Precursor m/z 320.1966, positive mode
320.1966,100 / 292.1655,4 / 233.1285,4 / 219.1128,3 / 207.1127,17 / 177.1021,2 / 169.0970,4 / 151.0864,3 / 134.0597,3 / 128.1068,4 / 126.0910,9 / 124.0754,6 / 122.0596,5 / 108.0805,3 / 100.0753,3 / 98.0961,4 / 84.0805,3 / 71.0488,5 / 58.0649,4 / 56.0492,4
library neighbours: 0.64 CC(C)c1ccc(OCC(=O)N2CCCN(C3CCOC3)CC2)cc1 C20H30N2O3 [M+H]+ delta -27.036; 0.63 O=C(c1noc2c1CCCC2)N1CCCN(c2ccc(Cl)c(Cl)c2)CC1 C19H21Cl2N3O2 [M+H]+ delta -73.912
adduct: [M+H]+
formula: C17H25N3O3
fragments: 207.1127 C11H15N2O2+; 126.0910 C7H12NO+; 124.0754 C7H10NO+
rdbe: 7
groups: amide; tertiary amine
smiles: C1CN(C2CCOC2)CCCN1C(=O)c1noc2c1CCCC2
instrument: Orbitrap ID-X
collision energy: stepped or merged NCE 20/45/60
